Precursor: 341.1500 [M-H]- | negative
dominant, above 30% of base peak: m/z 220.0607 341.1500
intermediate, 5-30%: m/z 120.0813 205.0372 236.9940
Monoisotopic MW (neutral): 342.1580. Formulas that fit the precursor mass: C19H22N2O4 (-2.0 ppm), C13H31N2O2PS2 (+2.4 ppm), C13H28Cl2N4O2 (-4.8 ppm); 27 CHNOPSFCl formulas within 5 ppm. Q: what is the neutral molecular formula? C19H22N2O4. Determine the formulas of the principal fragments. 220.0607 C11H10NO4-; 205.0372 C10H7NO4-; 120.0813 C8H10N-. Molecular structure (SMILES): COc1ccc(C(=O)NCC(=O)Nc2cc(C)cc(C)c2)cc1OC. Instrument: Orbitrap ID-X. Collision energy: NCE 20.
